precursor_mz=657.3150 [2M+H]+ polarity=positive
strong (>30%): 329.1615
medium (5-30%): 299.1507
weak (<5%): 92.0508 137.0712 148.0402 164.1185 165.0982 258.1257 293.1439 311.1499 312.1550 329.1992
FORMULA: C17H20N4O3
RDBE: 10
GROUPS: amide; benzene ring; imidazole
SMILES: CCn1ccnc1C1OCCC1NC(=O)c1cccc(C(N)=O)c1
INSTRUMENT: Bruker timsTOF Pro 2
COLLISION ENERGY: stepped 20/40/60 eV
CCS: 235.3
